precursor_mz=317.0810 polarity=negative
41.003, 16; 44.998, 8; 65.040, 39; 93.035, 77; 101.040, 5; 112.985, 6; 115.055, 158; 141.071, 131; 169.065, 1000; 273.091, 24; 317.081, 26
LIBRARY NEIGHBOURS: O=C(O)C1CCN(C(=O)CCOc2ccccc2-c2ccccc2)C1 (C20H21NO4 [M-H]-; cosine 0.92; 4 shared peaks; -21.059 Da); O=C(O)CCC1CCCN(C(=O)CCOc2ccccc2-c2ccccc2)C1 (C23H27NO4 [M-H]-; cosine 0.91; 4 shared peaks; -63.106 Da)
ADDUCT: [M-H]-
CANDIDATE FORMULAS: C11H24FO3PS2 (-1.8 ppm), C20H14O4 (-2.9 ppm), C14H19ClO6 (+4.0 ppm); 37 CHNOPSFCl formulas within 5 ppm
FORMULA: C20H14O4
FRAGMENTS: 169.065 C12H9O-, 141.071 C11H9-, 93.035 C6H5O-, 65.040 C5H5-
CLASS: Benzenoids > Benzene and substituted derivatives > Benzophenones
SMILES: Oc1ccc(C(=O)c2ccccc2C(=O)O)cc1-c1ccccc1
NAME: Fendizoic acid
INSTRUMENT: Orbitrap ID-X, MSn scans merged into one pseudo-MS2
COLLISION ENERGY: NCE 15/20/40/60 merged
